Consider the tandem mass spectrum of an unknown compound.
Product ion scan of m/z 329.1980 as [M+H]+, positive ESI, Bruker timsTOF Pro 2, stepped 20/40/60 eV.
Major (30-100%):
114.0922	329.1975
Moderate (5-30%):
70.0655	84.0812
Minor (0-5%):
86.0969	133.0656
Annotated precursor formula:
C18H25N4O2+
The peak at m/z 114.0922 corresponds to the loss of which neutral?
C12H13N3O
What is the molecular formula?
C18H24N4O2
SMILES:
C(CN1CCOCC1)n1cc(NC(=O)c2cc(C)cc(C)c2)cn1
